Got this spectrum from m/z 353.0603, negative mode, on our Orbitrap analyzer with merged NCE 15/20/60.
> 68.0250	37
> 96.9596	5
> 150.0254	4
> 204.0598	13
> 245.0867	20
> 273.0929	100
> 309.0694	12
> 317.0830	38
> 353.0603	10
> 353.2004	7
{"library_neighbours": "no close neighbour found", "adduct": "[M+Cl]-", "neutral_mass": "318.0899", "candidate_formulas": "C14H20Cl2N2O2 (+2.2 ppm), C11H8F2N10 (+2.4 ppm), C13H20ClN2O3P (+2.8 ppm), C13H14N6O2S (+3.2 ppm), C12H16ClFN4O3 (+4.4 ppm); 34 CHNOPSFCl formulas within 5 ppm", "formula": "C13H14N6O2S", "fragments": "317.0830 C13H13N6O2S-; 273.0929 C12H13N6S-; 204.0598 C10H10N3S-; 150.0254 C7H6N2S-; 68.0250 C2H2N3-", "rdbe": "10", "smiles": "CCc1cc2c(NCCn3cc(C(=O)O)nn3)ncnc2s1"}
